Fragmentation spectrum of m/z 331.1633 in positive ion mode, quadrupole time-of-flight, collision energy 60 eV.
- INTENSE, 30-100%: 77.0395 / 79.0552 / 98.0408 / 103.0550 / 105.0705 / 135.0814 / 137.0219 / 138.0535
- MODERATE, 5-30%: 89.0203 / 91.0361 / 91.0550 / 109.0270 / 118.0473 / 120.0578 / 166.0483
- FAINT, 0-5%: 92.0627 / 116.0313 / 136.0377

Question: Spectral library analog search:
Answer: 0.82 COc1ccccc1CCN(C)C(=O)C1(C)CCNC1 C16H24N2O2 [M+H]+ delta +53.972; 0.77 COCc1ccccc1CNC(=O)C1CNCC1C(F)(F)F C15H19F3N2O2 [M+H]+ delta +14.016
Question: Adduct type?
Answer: [M+H]+
Question: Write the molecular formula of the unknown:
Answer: C16H21F3N2O2
Question: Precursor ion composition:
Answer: C16H22F3N2O2+
Question: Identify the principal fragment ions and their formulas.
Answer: 166.0483 C6H7F3NO+; 138.0535 C5H7F3N+; 137.0219 C5H4F3O+; 136.0377 C5H5F3N+; 118.0473 C5H6F2N+; 109.0270 C4H4F3+; 91.0361 C4H5F2+; 89.0203 C4H3F2+
Question: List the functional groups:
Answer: amide; methoxy; secondary amine; benzene ring; pyrrolidine; trifluoromethyl
Question: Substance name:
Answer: (3S,4S)-N-[2-(2-methoxyphenyl)ethyl]-N-methyl-4-(trifluoromethyl)pyrrolidine-3-carboxamide
Question: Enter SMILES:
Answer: COc1ccccc1CCN(C)C(=O)C1CNCC1C(F)(F)F
